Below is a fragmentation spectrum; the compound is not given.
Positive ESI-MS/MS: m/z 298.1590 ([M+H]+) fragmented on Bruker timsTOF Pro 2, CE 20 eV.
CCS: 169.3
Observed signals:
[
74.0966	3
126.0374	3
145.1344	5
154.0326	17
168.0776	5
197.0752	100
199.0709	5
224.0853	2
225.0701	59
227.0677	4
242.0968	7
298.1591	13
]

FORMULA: C14H23N3O2S
GROUPS: amide; thiazole
SMILES: CCc1nc(CC(=O)NC(C)C(=O)NC(C)(C)C)cs1
